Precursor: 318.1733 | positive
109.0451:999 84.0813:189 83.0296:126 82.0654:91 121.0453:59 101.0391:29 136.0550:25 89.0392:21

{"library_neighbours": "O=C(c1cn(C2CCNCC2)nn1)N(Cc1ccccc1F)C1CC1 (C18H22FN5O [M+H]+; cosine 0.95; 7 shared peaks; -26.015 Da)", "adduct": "[M+H]+", "neutral_mass": "317.1652", "candidate_formulas": "C15H27NO4S (-0.2 ppm), C16H20FN5O (+2.6 ppm), C16H23N5S (-4.4 ppm), C10H22F3N5O3 (-4.6 ppm); 22 CHNOPSFCl formulas within 10 ppm", "formula": "C16H20FN5O", "fragments": "109.0451 C7H6F+; 84.0813 C5H10N+; 82.0654 C5H8N+", "groups": "amide; secondary amine; benzene ring; piperidine; aryl fluoride", "smiles": "CN(Cc1ccccc1F)C(=O)c1cn(C2CCNCC2)nn1", "name": "N-[(2-fluorophenyl)methyl]-N-methyl-1-(piperidin-4-yl)-1H-1,2,3-triazole-4-carboxamide", "instrument": "Bruker timsTOF Pro 2", "collision_energy": "60 eV", "ccs": "175.5"}
